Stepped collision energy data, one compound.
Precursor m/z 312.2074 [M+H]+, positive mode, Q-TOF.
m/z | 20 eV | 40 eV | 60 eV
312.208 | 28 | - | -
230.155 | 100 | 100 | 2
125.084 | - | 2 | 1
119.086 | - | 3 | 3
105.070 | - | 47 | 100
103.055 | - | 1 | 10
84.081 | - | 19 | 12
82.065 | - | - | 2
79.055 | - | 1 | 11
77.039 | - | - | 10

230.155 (C15H20NO+) is most intense at low collision energy but is overtaken by 105.070 (C8H9+) at high collision energy.
Question: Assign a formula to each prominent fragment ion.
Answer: 230.155 C15H20NO+; 105.070 C8H9+; 103.055 C8H7+; 84.081 C5H10N+; 79.055 C6H7+; 77.039 C6H5+
Question: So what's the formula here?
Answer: C19H25N3O
Question: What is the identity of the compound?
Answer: 1-{2-[(2-methyl-1H-imidazol-1-yl)methyl]pyrrolidin-1-yl}-3-(2-methylphenyl)propan-1-one
Question: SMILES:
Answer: Cc1ccccc1CCC(=O)N1CCCC1Cn1ccnc1C
